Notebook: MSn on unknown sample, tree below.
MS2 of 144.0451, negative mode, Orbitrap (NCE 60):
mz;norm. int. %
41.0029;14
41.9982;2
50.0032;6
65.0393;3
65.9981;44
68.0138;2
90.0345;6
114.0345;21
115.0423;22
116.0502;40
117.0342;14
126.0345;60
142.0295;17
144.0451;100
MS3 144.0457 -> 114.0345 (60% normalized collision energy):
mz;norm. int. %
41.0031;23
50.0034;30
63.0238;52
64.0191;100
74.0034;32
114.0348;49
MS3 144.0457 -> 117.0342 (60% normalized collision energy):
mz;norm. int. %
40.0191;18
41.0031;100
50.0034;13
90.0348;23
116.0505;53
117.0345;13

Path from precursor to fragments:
C9H6NO- -(CH2O)-> C8H4N-
C9H6NO- -(CHN)-> C8H5O-
1. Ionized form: [M-H]-
2. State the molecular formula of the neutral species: C9H7NO
3. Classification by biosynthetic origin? Alkaloids > Tryptophan alkaloids
4. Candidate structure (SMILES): O=Cc1c[nH]c2ccccc12
5. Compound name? INDOLE-3-CARBOXALDEHYDE
